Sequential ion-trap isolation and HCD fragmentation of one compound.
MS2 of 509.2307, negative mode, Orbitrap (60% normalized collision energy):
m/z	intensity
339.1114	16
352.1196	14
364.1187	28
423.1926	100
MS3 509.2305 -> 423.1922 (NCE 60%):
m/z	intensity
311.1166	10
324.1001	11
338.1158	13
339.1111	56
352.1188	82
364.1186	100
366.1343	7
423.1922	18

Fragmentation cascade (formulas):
C29H29N6O3- -(C4H6O2)-> C25H23N6O-
Adduct: [M-H]-
Formula: C29H30N6O3
Smiles: CN1CCN(c2ccc3nc(-c4ccc5nc(-c6cccc(OCCCC(=O)O)c6)[nH]c5c4)[nH]c3c2)CC1
